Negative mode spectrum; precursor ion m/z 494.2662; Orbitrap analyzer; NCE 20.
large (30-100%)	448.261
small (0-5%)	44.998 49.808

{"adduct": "[M+HCOO]-", "neutral_mass": "449.2678", "formula": "C27H35N3O3", "fragments": "448.261 C27H34N3O3-", "groups": "amide, imide, urea, benzene ring, piperidine", "smiles": "Cc1ccc(C23CC4CC(CC(C(=O)N5CCC6(CC5)NC(=O)N(C)C6=O)(C4)C2)C3)cc1C"}
